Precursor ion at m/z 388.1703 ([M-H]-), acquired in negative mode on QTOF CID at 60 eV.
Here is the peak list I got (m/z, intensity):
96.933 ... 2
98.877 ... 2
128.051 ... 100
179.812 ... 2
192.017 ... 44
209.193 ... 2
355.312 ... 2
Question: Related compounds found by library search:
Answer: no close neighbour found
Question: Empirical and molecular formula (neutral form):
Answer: C20H27N3O3S
Question: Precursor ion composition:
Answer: C20H26N3O3S-
Question: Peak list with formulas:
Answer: 128.051 C9H6N-
Question: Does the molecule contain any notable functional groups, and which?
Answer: tertiary amine; sulfonamide; benzene ring; pyridine; morpholine
Question: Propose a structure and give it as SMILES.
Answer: O=S(=O)(NCC1(N2CCOCC2)CCCCC1)c1cccc2cnccc12
